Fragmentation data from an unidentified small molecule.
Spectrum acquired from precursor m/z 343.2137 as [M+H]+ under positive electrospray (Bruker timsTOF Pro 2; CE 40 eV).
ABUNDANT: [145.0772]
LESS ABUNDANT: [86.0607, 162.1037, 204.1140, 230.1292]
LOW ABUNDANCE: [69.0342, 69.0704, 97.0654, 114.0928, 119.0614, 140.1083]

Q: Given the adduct [M+H]+, what is the neutral mass? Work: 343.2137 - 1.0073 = 342.2064 Da.
33 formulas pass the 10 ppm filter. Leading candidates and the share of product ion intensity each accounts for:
C17H31N2O3P -2.4 ppm, 100%
C19H26N4O2 +2.5 ppm, 100%
C18H31ClN2O2 -2.9 ppm, 100%
Rather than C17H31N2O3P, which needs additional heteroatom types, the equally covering C19H26N4O2 is selected (+2.5 ppm, RDBE 9).
Reading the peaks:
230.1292 C13H16N3O+, loss of C6H11NO
204.1140 C11H14N3O+, loss of C8H13NO
162.1037 C9H12N3+, loss of C10H15NO2
145.0772 C9H9N2+, loss of C10H18N2O2
86.0607 C4H8NO+, loss of C15H19N3O
69.0704 C5H9+, loss of C14H18N4O2
Substructures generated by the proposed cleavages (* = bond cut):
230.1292 *C(C)CC(=O)NCc1cn2c(C)cccc2n1
204.1140 *CC(=O)NCc1cn2c(C)cccc2n1
162.1037 *NCc1cn2c(C)cccc2n1
145.0772 *Cc1cn2c(C)cccc2n1
We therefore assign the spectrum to Cc1cccc2nc(CNC(=O)CC(C)NC(=O)C3CCCC3)cn12, a compound of formula C19H26N4O2.
